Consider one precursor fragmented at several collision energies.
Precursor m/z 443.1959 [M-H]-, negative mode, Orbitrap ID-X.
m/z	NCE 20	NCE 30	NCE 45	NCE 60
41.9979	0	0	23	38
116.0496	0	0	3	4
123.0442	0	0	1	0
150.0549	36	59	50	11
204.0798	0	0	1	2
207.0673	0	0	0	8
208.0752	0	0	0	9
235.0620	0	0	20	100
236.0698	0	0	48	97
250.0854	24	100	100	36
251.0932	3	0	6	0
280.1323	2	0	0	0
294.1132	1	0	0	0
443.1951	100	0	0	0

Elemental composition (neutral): C27H28N2O4
Please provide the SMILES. CCOc1ccc(C(CNC(=O)c2cccc(OC)c2)c2c[nH]c3ccccc23)cc1OC
